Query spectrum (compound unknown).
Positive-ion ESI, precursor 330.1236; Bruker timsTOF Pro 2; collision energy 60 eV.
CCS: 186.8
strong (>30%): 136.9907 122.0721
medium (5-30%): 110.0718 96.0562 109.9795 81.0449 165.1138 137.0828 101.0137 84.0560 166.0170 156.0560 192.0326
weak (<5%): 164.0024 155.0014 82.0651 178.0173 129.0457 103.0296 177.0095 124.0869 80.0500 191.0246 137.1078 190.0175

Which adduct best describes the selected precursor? [M+H]+
MolecularFormula: C15H16ClN7
What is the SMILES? Cc1nnc2n1CCN(C1CN(c3ncc(C#N)cc3Cl)C1)C2
